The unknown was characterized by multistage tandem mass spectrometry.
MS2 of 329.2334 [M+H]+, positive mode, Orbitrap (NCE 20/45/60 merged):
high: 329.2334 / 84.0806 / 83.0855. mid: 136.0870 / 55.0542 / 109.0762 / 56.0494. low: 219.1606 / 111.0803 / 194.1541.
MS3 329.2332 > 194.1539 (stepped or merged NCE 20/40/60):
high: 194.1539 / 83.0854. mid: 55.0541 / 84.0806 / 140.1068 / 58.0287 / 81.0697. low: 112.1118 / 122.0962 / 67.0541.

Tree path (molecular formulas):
C19H29N4O+ -(C7H9N3)-> C12H20NO+
{"formula": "C19H28N4O", "smiles": "O=C(C1CCCCC1)N1CCC(N(c2ccncn2)C2CC2)CC1"}
